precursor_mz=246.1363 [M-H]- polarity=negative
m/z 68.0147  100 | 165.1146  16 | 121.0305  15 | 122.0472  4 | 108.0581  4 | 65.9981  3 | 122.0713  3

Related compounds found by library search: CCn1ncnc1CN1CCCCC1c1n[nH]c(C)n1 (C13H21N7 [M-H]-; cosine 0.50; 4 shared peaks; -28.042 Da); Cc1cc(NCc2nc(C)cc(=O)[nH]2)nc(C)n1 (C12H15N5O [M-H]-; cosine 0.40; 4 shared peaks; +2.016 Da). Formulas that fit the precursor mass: C12H17N5O (+1.1 ppm), C12H25NS2 (+3.0 ppm), C10H22N3O2P (-5.6 ppm), C11H22ClN3O (-6.3 ppm), C11H21NO5 (+6.5 ppm); 7 CHNOPSFCl formulas within 10 ppm. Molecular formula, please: C12H17N5O. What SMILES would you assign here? Cc1nc(C2CCCCN2Cc2ccon2)n[nH]1. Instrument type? Bruker timsTOF Pro 2. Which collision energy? 40 eV. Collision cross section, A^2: 158.2.
